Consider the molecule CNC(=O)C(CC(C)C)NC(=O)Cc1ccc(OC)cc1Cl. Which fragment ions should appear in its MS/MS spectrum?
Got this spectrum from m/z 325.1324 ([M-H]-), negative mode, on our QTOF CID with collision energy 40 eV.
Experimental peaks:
strong (>30%): 140.004 112.028
medium (5-30%): 143.119 169.097
weak (<5%): 146.024
